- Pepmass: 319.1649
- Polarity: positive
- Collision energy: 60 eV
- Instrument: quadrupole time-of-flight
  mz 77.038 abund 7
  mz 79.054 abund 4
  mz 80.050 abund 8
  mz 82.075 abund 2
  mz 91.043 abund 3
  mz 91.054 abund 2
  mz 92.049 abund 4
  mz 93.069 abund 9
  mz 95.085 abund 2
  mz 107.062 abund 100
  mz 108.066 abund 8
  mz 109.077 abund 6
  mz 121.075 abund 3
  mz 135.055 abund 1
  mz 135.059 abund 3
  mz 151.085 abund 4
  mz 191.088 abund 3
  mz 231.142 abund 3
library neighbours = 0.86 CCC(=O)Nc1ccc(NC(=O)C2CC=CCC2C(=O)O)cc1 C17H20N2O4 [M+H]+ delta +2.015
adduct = [M+H]+
formula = C17H22N2O4
rdbe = 8
smiles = O=C(O)C1(CC(=O)Nc2ccc(NC(C)=O)cc2)CCCCC1
